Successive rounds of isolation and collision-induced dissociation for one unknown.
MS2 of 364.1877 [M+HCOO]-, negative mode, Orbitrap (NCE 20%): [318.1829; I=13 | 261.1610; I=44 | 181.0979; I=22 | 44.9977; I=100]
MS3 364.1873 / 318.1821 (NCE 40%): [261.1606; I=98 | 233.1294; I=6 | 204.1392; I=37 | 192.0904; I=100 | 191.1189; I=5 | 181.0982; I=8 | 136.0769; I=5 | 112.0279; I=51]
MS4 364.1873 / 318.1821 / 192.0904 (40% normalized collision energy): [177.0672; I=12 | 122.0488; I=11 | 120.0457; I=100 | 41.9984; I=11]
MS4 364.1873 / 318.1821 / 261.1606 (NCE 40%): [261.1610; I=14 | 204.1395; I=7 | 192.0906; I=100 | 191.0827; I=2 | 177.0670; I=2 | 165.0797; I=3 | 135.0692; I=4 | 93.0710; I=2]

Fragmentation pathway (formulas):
C18H26N3O5-, minus CH2O2 gives C17H24N3O3-, minus C7H12NO gives C10H12N2O2-
C18H26N3O5-, minus CH2O2 gives C17H24N3O3-, minus C2H3NO gives C15H21N2O2-
Question: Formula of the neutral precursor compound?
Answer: C17H25N3O3
Question: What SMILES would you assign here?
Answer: CCc1cc(C(=O)N(CC(=O)NC)CC2CCC2)cn(C)c1=O
